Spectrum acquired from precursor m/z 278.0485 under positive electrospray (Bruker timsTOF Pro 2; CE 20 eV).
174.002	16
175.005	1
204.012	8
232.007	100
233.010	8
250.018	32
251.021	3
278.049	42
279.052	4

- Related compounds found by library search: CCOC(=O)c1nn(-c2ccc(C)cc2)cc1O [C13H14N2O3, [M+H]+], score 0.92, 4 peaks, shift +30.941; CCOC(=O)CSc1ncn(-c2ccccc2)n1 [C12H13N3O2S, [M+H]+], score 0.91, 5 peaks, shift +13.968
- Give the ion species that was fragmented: [M+H]+
- Determine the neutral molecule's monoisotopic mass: 277.0409
- Formula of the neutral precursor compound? C13H11NO4S
- Main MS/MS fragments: 250.018 C11H8NO4S+; 232.007 C11H6NO3S+; 204.012 C10H6NO2S+; 174.002 C9H4NOS+
- Which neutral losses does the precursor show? C2H4 (ethylene) to 250.018, C2H6O (ethanol) to 232.007
- Detected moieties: ester, benzene ring, thiazole
- Output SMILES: CCOC(=O)c1nc(-c2ccc3c(c2)OCO3)cs1
